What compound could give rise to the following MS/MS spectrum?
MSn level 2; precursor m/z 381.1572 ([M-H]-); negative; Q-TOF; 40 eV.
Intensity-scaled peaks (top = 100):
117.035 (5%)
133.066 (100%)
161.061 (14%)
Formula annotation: C20H22N4O4. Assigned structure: COc1cccc2c(C)c(C(=O)NC3CCC(=O)NC3c3cnn(C)c3)oc12.
